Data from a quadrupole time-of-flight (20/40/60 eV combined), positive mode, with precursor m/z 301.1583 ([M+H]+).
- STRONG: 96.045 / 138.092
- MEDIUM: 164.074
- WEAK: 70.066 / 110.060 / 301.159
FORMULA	C14H24N2O3S
SMILES	CCCc1nc(C)c(CN2CCC(CS(C)(=O)=O)C2)o1
NAME	5-{[3-(methanesulfonylmethyl)pyrrolidin-1-yl]methyl}-4-methyl-2-propyl-1,3-oxazole
